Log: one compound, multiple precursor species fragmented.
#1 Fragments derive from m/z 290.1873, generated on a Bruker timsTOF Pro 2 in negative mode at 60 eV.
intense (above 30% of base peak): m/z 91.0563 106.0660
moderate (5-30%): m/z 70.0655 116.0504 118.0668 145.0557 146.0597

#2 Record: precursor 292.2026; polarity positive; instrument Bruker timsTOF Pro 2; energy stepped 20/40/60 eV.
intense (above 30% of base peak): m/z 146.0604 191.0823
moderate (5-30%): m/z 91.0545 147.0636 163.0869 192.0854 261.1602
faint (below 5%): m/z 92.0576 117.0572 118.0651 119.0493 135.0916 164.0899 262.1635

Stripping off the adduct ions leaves 291.1946 from 290.1873 as [M-H]-, 291.1953 from 292.2026 as [M+H]+.
formula	C16H25N3O2
fragments	from the [M+H]+ precursor, 261.1602 C15H21N2O2+; 191.0823 C10H11N2O2+; 163.0869 C9H11N2O+; 146.0604 C9H8NO+; 91.0545 C7H7+
smiles	CCC(C)(C)NC(=O)CNc1cccc(C)c1C(=O)NC
